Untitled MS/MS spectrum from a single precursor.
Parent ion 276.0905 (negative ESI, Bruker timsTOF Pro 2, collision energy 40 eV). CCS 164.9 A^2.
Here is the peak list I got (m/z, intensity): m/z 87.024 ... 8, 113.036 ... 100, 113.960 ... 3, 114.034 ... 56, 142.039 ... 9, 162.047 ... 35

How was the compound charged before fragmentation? [M-H]-
Deduce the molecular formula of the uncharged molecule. C12H12FN5O2
Identify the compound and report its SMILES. CNC(=O)CNC(=O)c1cc(-n2ccnn2)ccc1F
